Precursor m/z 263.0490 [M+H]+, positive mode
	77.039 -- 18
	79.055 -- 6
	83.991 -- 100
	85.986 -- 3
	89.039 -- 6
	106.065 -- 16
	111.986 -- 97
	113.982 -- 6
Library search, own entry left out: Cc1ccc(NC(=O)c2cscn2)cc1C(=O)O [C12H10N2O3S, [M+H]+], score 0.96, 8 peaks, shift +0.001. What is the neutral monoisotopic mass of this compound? 262.0412. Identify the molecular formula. C12H10N2O3S. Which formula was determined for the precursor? C12H11N2O3S+. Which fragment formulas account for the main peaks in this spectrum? 111.986 C4H2NOS+; 106.065 C7H8N+; 83.991 C3H2NS+; 79.055 C6H7+; 77.039 C6H5+. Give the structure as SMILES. O=C(O)Cc1ccc(NC(=O)c2cscn2)cc1. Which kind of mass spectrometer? Bruker timsTOF Pro 2. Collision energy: 60 eV. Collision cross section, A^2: 153.6.
